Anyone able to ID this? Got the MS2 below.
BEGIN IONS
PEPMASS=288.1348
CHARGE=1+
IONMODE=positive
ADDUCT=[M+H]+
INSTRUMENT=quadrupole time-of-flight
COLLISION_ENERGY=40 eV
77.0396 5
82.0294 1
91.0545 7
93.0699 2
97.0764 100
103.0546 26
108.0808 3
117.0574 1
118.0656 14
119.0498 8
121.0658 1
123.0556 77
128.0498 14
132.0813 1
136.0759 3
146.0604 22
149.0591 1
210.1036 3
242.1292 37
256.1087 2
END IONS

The [M+H]+ assignment implies a neutral mass of 288.1348 - 1.0073 = 287.1275 Da.
Formula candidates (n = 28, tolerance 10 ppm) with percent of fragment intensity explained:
C15H17N3O3 +1.9 ppm, 98%
C12H18FN3O4 -2.1 ppm, 77%
C9H18N7O2P +5.4 ppm, 93%
C8H14FN9O2 +7.2 ppm, 88%
C12H21N3O3S -9.9 ppm, 76%
Best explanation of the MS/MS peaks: C15H17N3O3 (+1.9 ppm, RDBE 9).
Going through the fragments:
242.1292 C14H16N3O+, loss of formic acid (or H2O + CO) (CH2O2)
146.0604 C9H8NO+, loss of C6H10N2O2
128.0498 C9H6N+, loss of C6H12N2O3
123.0556 C6H7N2O+, loss of C9H11NO2
119.0498 C8H7O+, loss of C7H11N3O2
118.0656 C8H8N+, loss of C7H10N2O3
103.0546 C8H7+, loss of C7H11N3O3
97.0764 C5H9N2+, loss of C10H9NO3
91.0545 C7H7+, loss of C8H11N3O3; benzyl/tropylium
Fragment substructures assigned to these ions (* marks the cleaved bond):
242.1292 *C(C)c1cccc(NC(=O)c2cc(C)nn2C)c1
123.0556 *C(=O)c1cc(C)nn1C
118.0656 *Nc1cccc(C(*)C)c1
103.0546 *c1cccc(C(*)C)c1
Compound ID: 2-[3-(1,3-dimethyl-1H-pyrazole-5-amido)phenyl]propanoic acid; molecular formula C15H17N3O3; SMILES Cc1cc(C(=O)Nc2cccc(C(C)C(=O)O)c2)n(C)n1
